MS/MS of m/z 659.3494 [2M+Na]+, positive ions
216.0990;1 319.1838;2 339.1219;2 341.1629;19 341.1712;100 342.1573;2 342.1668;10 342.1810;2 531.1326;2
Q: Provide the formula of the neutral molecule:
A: C15H22N6O2
Q: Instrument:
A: Bruker timsTOF Pro 2
Q: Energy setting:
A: 20/40/60 eV combined
